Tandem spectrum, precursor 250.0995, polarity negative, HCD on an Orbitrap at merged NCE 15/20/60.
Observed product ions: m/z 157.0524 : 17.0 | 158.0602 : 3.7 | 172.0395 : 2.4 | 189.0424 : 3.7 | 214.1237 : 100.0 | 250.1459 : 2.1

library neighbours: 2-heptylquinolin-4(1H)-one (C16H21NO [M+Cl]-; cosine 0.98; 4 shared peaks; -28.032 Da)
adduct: [M+Cl]-
candidate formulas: C9H17F4N (+1.8 ppm), C7H14FN7 (+2.9 ppm), C14H17NO (-4.3 ppm)
formula: C14H17NO
smiles: CCCCCc1cc(=O)c2ccccc2[nH]1
name: 2-Pentyl-1H-quinolin-4-one
